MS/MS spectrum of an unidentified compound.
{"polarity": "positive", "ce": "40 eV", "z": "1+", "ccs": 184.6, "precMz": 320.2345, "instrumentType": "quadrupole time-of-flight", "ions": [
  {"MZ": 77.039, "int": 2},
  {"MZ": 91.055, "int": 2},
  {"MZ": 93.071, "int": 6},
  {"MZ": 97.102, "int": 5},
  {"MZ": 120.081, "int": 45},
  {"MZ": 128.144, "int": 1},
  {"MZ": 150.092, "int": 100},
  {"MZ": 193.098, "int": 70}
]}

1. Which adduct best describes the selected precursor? [M+H]+
2. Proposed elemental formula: C18H29N3O2
3. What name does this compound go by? 1-cycloheptyl-3-[(4-methoxy-3,5-dimethylpyridin-2-yl)methyl]-1-methylurea
4. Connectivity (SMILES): COc1c(C)cnc(CNC(=O)N(C)C2CCCCCC2)c1C
